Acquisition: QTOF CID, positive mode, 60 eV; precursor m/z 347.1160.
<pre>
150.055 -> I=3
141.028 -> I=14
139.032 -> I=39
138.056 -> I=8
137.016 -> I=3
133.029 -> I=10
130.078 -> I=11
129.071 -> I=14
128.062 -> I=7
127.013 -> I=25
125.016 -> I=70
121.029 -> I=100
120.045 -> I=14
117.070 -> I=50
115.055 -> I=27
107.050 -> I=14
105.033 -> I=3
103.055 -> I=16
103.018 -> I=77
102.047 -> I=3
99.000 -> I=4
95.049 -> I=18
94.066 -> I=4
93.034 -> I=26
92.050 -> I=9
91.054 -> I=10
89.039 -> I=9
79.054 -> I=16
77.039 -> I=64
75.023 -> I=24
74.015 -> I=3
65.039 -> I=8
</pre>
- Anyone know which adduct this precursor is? [M+H]+
- What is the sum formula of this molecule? C18H19ClN2O3
- Precursor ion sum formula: C18H20ClN2O3+
- Major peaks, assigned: 125.016 C7H6Cl+, 121.029 C7H5O2+, 103.018 C7H3O+
- Tentative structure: NC(=O)c1ccc(OCC(=O)NCCCc2ccc(Cl)cc2)cc1
